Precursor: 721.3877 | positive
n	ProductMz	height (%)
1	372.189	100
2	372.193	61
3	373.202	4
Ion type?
[2M+Na]+
Determine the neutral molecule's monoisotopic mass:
349.2002
Which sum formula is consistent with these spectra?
C18H27N3O4
Which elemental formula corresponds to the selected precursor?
C36H54N6NaO8+
Instrument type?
Bruker timsTOF Pro 2
Which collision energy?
40 eV
CCS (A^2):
266.7
